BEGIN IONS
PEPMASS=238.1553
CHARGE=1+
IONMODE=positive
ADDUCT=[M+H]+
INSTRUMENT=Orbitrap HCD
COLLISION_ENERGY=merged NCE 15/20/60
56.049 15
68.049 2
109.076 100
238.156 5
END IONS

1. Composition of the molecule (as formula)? C12H19N3O2
2. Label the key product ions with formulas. 109.076 C6H9N2+; 56.049 C3H6N+
3. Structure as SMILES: Cc1c(CN2CCCC(C(=O)O)C2)cnn1C
4. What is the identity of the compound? 1-[(1,5-dimethyl-1H-pyrazol-4-yl)methyl]piperidine-3-carboxylic acid
